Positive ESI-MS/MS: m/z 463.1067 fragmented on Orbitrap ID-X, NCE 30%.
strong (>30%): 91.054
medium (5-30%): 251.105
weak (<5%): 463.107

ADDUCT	[M+H]+
NEUTRAL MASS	462.0998
CANDIDATE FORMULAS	C23H18N4O5S (-0.8 ppm), C22H23Cl2F3O3 (+3.9 ppm), C23H15FN4O6 (+4.0 ppm), C11H22Cl2FN10O3P (+4.2 ppm); 201 CHNOPSFCl formulas within 5 ppm
FORMULA	C23H18N4O5S
FRAGMENTS	91.054 C7H7+
SMILES	O=C1COc2ccc(S(=O)(=O)Nc3ccc4ncn(Cc5ccccc5)c(=O)c4c3)cc2N1
